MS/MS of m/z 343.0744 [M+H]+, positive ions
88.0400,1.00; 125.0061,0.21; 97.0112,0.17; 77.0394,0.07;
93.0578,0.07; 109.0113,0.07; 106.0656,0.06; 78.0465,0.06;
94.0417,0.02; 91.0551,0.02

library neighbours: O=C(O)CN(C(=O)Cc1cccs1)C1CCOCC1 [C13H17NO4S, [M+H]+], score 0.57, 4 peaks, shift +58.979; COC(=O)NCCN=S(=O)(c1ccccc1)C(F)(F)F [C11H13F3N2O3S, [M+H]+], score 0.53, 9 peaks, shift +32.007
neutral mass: 342.0661
formula: C12H14F4N2O3S
precursor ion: C12H15F4N2O3S+
fragments: 125.0061 C6H5OS+, 88.0400 C3H6NO2+, 78.0465 C6H6+
smiles: O=C(NCCN=S(=O)(c1ccccc1)C(F)(F)F)OCCF
instrument: Bruker timsTOF Pro 2
collision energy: 60 eV
ccs: 162.4
